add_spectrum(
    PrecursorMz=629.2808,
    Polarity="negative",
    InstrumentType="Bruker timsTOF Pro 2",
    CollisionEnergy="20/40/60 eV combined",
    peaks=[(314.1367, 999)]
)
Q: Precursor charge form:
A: [2M-H]-
Q: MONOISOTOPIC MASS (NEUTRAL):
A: 315.1446
Q: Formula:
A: C16H20F3NO2
Q: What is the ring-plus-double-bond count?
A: 6
